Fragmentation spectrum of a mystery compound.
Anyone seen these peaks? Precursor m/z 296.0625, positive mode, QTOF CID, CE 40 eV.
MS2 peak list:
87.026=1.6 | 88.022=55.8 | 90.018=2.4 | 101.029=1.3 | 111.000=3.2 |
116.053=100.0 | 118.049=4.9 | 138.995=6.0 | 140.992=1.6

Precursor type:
[M+H]+
Formula:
C13H14ClN3OS
Functional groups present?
tertiary amine; thioether; benzene ring; aryl chloride
Assigned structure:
Clc1ccc(-c2nc(CN3CCSCC3)no2)cc1
